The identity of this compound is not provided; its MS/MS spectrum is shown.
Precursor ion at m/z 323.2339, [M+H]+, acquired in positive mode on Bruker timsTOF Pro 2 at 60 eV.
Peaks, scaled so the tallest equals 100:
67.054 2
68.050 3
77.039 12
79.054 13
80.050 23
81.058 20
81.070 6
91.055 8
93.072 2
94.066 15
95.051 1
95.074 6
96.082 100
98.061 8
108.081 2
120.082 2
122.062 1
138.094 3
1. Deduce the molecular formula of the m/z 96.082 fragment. C6H10N+
2. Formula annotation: C18H30N2O3
3. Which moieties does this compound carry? amide, alcohol, long alkyl chain
4. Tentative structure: Cc1noc(C)c1C(C)(C)NC(=O)C(O)C1CCCCCCC1
